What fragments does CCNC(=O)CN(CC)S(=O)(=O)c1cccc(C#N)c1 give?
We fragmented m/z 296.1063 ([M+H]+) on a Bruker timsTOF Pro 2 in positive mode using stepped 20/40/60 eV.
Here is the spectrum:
-----
102.0346 (100) <C7H4N+>
223.0541 (60) <C10H11N2O2S+>
165.9964 (21) <C7H4NO2S+>
130.0408 (14)
75.0232 (7) <C6H3+>
225.0518 (4)
296.1063 (4) <C13H18N3O3S+>
76.0187 (2)
-----
Ion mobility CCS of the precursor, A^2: 169.2
